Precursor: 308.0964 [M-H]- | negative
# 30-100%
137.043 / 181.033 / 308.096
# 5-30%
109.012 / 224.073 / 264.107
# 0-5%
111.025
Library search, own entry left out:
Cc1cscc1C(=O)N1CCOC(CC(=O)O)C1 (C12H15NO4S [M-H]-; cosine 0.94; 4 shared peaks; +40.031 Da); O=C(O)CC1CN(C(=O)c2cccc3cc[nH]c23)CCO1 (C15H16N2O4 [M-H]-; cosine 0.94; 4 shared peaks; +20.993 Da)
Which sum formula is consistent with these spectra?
C15H19NO4S
What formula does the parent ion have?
C15H18NO4S-
Translate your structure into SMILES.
O=C(O)CC1CN(C(=O)c2csc3c2CCCC3)CCO1
Which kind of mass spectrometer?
Bruker timsTOF Pro 2
CE:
stepped 20/40/60 eV
Collision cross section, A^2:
181.1
